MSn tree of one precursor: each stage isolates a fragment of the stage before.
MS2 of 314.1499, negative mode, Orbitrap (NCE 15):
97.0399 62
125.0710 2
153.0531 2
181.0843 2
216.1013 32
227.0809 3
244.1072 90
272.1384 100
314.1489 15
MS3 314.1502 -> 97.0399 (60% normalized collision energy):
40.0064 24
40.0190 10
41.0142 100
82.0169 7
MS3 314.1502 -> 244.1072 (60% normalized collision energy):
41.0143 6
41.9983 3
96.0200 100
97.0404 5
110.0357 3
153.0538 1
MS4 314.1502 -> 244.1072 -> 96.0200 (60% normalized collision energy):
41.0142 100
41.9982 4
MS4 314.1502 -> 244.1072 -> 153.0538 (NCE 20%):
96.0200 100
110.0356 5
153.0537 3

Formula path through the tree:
C17H20N3O3- -(C13H15NO2)-> C4H5N2O-
C17H20N3O3- -(C4H6O)-> C13H14N3O2- -(C7H7)-> C6H7N3O2-
{"adduct": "[M-H]-", "formula": "C17H21N3O3", "smiles": "C(=O)(NC(Cc1ccccc1)C(=O)Nc1cc(C)on1)C(C)C"}
